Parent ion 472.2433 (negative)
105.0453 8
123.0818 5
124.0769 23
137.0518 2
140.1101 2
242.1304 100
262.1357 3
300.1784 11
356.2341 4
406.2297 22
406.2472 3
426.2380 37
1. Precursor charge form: [M+HCOO]-
2. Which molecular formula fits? C22H32F3N3O2
3. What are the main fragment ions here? 426.2380 C22H31F3N3O2-, 242.1304 C14H16N3O-, 124.0769 C7H10NO-
4. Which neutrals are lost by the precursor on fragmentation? CH2O2 (formic acid from the adduct) to 426.2380
5. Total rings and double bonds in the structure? 7
6. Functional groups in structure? amide; trifluoromethyl
7. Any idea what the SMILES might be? Cn1ccc(C(NC(=O)C2CCC(NC(=O)CC3CCCCC3)CC2)C(F)(F)F)c1
8. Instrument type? Bruker timsTOF Pro 2
9. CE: 40 eV
10. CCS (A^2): 209.5
